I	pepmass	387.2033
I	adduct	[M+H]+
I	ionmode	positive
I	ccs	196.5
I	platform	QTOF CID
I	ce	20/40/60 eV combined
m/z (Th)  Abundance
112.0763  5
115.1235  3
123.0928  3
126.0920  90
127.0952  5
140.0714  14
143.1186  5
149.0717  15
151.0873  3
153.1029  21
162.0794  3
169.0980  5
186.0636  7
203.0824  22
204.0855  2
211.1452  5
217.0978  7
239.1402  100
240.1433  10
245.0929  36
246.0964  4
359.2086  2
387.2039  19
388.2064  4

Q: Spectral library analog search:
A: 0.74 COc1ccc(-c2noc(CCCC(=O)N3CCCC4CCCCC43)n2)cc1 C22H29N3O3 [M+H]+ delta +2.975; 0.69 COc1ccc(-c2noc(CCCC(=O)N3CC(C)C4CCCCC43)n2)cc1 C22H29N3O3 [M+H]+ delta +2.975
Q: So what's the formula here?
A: C20H26N4O4
Q: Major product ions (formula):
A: 245.0929 C13H13N2O3+; 217.0978 C12H13N2O2+; 203.0824 C11H11N2O2+; 153.1029 C8H13N2O+; 149.0717 C8H9N2O+; 143.1186 C7H15N2O+; 140.0714 C7H10NO2+; 126.0920 C7H12NO+
Q: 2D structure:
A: COc1ccc(-c2noc(CCCC(=O)N3CCN(C)C(=O)C3(C)C)n2)cc1
